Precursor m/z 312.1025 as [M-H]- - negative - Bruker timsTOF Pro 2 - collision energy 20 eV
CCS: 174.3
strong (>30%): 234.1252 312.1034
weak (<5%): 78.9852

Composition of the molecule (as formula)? C13H19N3O4S
Main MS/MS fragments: 234.1252 C12H16N3O2-
Structural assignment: Cn1cc(C(=O)NC2CCCN(S(C)(=O)=O)C2)ccc1=O
